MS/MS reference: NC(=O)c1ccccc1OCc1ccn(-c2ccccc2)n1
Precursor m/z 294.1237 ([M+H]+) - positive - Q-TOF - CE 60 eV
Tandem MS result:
<peaks>
mz 77.039 intens 100 <C6H5+>
mz 90.049 intens 5
mz 91.055 intens 8 <C7H7+>
mz 103.055 intens 23
mz 104.051 intens 8 <C7H6N+>
mz 105.034 intens 88 <C7H5O+>
mz 116.050 intens 15
mz 116.055 intens 2
mz 117.057 intens 49
mz 129.043 intens 2
mz 130.066 intens 49
mz 133.029 intens 45 <C8H5O2+>
mz 156.070 intens 15 <C10H8N2+>
mz 157.076 intens 46 <C10H9N2+>
mz 202.063 intens 3
</peaks>
